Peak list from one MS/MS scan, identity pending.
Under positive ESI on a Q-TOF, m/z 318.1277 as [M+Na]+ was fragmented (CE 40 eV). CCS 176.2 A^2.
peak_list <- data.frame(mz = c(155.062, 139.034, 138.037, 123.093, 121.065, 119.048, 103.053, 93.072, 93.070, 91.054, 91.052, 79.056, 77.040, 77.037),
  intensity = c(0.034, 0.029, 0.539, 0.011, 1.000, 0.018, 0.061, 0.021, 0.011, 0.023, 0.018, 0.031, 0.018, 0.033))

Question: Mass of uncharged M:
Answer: 295.1395
Question: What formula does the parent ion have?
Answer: C13H20F3NNaO3+
Question: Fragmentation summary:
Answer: 121.065 C8H9O+
Question: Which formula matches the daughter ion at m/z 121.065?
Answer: C8H9O+
Question: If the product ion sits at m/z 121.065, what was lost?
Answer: C5H11F3NNaO2
Question: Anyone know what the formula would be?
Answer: C13H20F3NO3
Question: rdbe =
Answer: 3
Question: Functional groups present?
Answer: ester, amide, methoxy, trifluoromethyl
Question: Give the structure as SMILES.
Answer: COC(=O)C1CCCCCC1NC(=O)CCC(F)(F)F
